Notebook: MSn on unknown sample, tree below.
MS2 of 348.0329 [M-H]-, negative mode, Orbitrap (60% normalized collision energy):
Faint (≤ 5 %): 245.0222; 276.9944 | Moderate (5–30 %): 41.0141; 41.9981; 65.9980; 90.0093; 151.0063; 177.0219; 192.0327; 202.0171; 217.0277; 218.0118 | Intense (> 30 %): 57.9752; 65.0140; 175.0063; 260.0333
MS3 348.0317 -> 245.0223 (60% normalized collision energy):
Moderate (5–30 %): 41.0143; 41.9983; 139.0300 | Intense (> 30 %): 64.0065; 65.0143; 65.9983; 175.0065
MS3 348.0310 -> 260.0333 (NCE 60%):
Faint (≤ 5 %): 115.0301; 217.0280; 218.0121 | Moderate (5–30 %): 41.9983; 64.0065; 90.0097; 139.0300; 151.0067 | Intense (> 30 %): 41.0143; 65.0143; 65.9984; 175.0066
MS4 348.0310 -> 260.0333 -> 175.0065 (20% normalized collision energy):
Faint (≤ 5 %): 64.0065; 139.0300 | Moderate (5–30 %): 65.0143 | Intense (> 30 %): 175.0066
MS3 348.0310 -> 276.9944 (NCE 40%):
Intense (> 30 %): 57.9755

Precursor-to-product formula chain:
C14H11ClN5O2S- -(C3H5NOS)-> C11H6ClN4O-
C14H11ClN5O2S- -(C3H5NO)-> C11H6ClN4OS-
Predicted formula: C14H12ClN5O2S
Connectivity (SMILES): CC(Sc1nc2c(cnn2-c2cccc(Cl)c2)c(=O)[nH]1)C(N)=O
Proper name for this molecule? HS38
